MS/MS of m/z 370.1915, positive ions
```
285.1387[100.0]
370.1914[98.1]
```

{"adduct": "[M+H]+", "neutral_mass": "369.1835", "formula": "C16H27N5O3S", "fragments": "285.1387 C12H21N4O2S+", "smiles": "CC(C(=O)NC1CC1)N1CCN(S(=O)(=O)c2cn(C(C)C)cn2)CC1", "instrument": "Bruker timsTOF Pro 2", "collision_energy": "20 eV", "ccs": "189.7"}
